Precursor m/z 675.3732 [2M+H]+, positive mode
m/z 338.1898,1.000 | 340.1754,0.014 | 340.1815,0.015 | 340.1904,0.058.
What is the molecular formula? C17H27N3O2S
Which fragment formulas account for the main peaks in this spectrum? 338.1898 C17H28N3O2S+
Instrument: Bruker timsTOF Pro 2
CE: 40 eV
CCS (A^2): 276.4
